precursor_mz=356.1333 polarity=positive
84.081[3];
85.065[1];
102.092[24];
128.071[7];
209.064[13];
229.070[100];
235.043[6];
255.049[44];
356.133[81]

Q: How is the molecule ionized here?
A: [M+H]+
Q: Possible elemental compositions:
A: C15H16F3N5O2 (+1.2 ppm), C15H24F3NOS2 (+2.5 ppm), C16H25Cl2F2NO (-5.9 ppm), C13H24ClFN3O3P (+9.1 ppm); 73 CHNOPSFCl formulas within 10 ppm
Q: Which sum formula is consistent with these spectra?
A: C15H16F3N5O2
Q: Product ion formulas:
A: 255.049 C10H6F3N4O+; 229.070 C9H8F3N4+; 102.092 C5H12NO+
Q: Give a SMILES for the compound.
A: O=C(Nc1ccn(-c2ncccc2C(F)(F)F)n1)N1CCCC1CO
Q: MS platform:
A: Bruker timsTOF Pro 2
Q: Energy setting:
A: 20 eV
Q: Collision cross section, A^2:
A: 175.5
